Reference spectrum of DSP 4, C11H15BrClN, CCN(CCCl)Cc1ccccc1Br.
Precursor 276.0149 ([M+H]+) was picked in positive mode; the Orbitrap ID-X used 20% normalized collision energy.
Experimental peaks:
{"peak_list": [[106.042, 75], [168.965, 999], [276.016, 258]]}
